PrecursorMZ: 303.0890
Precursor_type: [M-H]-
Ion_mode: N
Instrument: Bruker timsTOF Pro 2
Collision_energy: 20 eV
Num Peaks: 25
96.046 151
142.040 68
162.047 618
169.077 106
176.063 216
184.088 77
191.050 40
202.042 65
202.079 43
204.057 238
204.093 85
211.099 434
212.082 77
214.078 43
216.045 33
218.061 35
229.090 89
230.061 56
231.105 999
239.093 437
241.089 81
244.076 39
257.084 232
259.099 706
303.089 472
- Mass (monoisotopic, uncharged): 304.0972
- Formula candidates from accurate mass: C8H14FN8O2P (+0.5 ppm), C13H17FO7 (+1.5 ppm), C14H13FN4O3 (-2.9 ppm); 54 CHNOPSFCl formulas within 10 ppm
- Identify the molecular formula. C14H13FN4O3
- Precursor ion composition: C14H12FN4O3-
- What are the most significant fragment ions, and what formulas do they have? 259.099 C13H12FN4O-, 239.093 C13H11N4O-, 231.105 C12H12FN4-, 211.099 C12H11N4-, 162.047 C8H5FN3-
- Degrees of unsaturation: 10
- What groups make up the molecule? carboxylic acid, amide, benzene ring, aryl fluoride
- What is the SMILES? c1(C(=O)N(CC(=O)O)C2CC2)ccc(-n2cncn2)c(F)c1
